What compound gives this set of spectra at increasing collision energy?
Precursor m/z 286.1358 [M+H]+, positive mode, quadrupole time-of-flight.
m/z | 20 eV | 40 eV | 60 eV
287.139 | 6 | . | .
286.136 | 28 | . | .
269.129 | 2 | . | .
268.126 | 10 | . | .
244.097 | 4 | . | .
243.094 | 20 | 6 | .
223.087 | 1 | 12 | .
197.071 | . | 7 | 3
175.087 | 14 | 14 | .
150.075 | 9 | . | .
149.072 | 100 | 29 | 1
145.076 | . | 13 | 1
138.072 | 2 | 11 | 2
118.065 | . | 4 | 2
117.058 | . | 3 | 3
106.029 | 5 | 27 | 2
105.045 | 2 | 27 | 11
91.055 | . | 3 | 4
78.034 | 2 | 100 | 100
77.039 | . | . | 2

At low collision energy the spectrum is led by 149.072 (C8H9N2O+); at high energy, 78.034 (C5H4N+) takes over.
{"formula": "C16H16FN3O", "smiles": "O=C(c1ccccn1)N1CCN(c2ccccc2F)CC1"}
